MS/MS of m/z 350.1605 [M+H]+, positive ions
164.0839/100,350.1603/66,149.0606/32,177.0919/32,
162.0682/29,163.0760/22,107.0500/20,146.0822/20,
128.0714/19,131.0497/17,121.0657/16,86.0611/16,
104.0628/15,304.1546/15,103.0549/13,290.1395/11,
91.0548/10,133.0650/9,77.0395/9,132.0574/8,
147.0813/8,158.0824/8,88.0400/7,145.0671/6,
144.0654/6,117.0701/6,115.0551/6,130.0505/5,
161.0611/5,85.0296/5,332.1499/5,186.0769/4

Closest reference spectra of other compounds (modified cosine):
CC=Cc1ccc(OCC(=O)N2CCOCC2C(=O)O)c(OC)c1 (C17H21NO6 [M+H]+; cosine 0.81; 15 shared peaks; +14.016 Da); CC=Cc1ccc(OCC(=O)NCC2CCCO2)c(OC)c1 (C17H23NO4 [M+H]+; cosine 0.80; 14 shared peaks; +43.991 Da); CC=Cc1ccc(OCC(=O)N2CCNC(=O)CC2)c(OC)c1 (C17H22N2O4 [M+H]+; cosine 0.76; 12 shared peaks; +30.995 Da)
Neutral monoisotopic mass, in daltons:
349.1525
Assigned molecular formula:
C18H23NO6
Which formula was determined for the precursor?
C18H24NO6+
Major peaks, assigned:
177.0919 C11H13O2+, 164.0839 C10H12O2+, 163.0760 C10H11O2+, 162.0682 C10H10O2+, 149.0606 C9H9O2+
Index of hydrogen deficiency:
8
Tentative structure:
COc1cc(C=CC)ccc1OCC(=O)N1CCOC(CC(=O)O)C1
Which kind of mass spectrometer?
Bruker timsTOF Pro 2
CE:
20/40/60 eV combined
CCS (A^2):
187.0
